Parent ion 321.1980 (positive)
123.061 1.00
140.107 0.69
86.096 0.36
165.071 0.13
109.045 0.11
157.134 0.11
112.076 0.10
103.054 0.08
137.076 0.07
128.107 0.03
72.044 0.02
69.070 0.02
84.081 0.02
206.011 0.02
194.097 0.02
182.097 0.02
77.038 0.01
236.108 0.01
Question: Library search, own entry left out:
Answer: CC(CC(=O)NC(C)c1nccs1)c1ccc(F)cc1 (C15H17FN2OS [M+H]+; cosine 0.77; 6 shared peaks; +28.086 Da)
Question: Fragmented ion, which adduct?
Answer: [M+H]+
Question: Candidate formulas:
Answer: C18H25FN2O2 (+2.2 ppm), C13H23F3N6 (-9.1 ppm), C16H33O2PS (-9.9 ppm); 20 CHNOPSFCl formulas within 10 ppm
Question: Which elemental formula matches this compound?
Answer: C18H25FN2O2
Question: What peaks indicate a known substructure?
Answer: 109.045 = fluorobenzyl
Question: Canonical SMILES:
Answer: CC(CC(=O)NCCC(=O)N1CCCCC1)c1ccccc1F
Question: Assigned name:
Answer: 3-(2-fluorophenyl)-N-[3-oxo-3-(piperidin-1-yl)propyl]butanamide
Question: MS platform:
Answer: Bruker timsTOF Pro 2
Question: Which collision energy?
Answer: 40 eV
Question: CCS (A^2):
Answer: 173.3
